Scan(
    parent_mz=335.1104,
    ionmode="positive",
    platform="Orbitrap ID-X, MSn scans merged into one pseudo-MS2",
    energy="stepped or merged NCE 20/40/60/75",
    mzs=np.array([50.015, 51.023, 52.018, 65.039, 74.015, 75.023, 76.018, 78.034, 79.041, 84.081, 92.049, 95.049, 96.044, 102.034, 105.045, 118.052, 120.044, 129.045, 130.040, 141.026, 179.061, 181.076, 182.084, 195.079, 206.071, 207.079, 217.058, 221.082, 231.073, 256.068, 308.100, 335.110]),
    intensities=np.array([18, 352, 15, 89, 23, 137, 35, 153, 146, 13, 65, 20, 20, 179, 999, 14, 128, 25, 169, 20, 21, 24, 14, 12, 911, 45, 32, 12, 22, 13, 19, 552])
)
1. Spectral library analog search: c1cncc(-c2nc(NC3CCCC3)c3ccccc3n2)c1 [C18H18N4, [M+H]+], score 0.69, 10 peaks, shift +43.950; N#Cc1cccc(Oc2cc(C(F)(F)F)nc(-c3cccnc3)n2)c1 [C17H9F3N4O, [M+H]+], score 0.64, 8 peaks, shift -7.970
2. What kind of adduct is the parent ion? [M+H]+
3. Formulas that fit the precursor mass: C19H12F2N4 (+0.4 ppm), C11H16F2N6O2S (+2.3 ppm), C12H18F4O6 (-2.5 ppm), C9H18F3N4O4P (+4.0 ppm); 41 CHNOPSFCl formulas within 5 ppm
4. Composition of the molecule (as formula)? C19H12F2N4
5. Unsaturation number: 15
6. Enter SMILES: c12ccccc1c(Nc1ccc(F)c(F)c1)nc(-c1ccncc1)n2
